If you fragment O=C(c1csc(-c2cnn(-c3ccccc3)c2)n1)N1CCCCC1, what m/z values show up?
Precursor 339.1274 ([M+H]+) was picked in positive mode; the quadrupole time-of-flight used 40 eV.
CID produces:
strong (>30%): 182.0719 254.0387 [C13H8N3OS+]
medium (5-30%): 169.0642 226.0440 [C12H8N3S+] 272.0491
weak (<5%): 175.0328 [C9H7N2S+]
